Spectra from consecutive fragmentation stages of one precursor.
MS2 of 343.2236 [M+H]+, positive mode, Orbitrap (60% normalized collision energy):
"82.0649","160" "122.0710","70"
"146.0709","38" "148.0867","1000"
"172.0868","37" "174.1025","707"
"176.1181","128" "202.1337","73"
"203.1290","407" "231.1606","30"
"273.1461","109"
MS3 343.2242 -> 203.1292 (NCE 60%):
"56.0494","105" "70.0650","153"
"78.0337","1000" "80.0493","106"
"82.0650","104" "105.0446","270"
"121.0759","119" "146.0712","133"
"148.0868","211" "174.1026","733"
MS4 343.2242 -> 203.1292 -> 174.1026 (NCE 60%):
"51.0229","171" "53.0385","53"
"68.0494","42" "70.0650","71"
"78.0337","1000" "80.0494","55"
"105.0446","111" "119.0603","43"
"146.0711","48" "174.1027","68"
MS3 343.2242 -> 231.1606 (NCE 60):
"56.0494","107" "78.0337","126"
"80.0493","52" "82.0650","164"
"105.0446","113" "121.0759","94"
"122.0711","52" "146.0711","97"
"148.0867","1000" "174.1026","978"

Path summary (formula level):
C18H27N6O+ -(C7H12N2O)-> C11H15N4+ -(CH3N)-> C10H12N3+
C18H27N6O+ -(C5H8N2O)-> C13H19N4+
Question: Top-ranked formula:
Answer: C18H26N6O
Question: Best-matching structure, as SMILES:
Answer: CC(C)c1noc(CN2CCN(c3cc(C4CCC4)ncn3)CC2)n1
